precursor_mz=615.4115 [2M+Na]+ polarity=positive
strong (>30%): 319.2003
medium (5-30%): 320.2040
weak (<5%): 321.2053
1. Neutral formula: C16H28N2O3
2. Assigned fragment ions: 319.2003 C16H28N2NaO3+
3. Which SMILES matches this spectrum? CCOC1CC(CCNC(=O)N2C3CCC2CC(O)C3)C1
4. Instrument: Bruker timsTOF Pro 2
5. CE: 60 eV
6. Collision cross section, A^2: 242.1
